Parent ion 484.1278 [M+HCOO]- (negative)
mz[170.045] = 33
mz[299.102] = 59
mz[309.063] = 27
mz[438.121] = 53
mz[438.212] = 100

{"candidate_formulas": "C23H22ClN3O4 (-0.7 ppm), C16H21F4N5O3S (-1.2 ppm), C17H23F2NO10 (+1.4 ppm), C12H27ClFN5O7S (-1.8 ppm), C16H21N7O6S (+5.0 ppm); 117 CHNOPSFCl formulas within 5 ppm", "formula": "C23H22ClN3O4", "fragments": "438.121 C23H21ClN3O4-", "instrument": "Orbitrap ID-X", "collision_energy": "NCE 15%"}
